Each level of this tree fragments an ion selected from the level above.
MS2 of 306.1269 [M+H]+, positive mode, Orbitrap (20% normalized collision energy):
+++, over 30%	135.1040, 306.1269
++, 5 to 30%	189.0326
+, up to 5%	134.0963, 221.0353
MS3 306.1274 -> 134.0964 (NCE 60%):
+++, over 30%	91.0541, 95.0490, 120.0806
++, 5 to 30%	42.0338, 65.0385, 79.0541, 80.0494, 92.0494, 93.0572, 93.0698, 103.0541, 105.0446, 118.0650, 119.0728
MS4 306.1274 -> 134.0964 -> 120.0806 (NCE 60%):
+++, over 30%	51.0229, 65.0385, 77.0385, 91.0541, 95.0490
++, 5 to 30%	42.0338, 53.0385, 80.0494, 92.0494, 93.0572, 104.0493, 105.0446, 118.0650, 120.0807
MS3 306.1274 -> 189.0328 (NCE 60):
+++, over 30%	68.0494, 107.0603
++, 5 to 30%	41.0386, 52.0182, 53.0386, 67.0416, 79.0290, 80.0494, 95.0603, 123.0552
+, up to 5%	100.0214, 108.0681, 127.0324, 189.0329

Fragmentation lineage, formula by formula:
C15H20N3O2S+ -(C6H8N2O2S)-> C9H12N+ -(CH2)-> C8H10N+
Formula	C15H19N3O2S
Smiles	CCc1cccc(C)c1NS(=O)(=O)c1cnc2n1CCC2
Name	N-(2-ethyl-6-methylphenyl)-5H,6H,7H-pyrrolo[1,2-a]imidazole-3-sulfonamide
